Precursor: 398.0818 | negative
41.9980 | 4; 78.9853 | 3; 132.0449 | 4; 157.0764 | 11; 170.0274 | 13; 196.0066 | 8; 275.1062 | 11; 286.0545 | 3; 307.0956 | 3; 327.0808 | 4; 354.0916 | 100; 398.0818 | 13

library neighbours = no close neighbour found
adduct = [M-H]-
candidate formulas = C14H16Cl2FN9 (+0.3 ppm), C19H17N3O5S (+0.5 ppm), C15H24F2NO3PS2 (-3.1 ppm), C24H14FNO4 (-4.0 ppm), C11H21F4N3O4S2 (-4.7 ppm); 93 CHNOPSFCl formulas within 5 ppm
formula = C19H17N3O5S
precursor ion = C19H16N3O5S-
name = 3-methanesulfonyl-5-{4-[(1H-pyrazol-1-yl)methyl]benzamido}benzoic acid
smiles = CS(=O)(=O)c1cc(NC(=O)c2ccc(Cn3cccn3)cc2)cc(C(=O)O)c1
instrument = Orbitrap ID-X
collision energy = 30% (normalized)
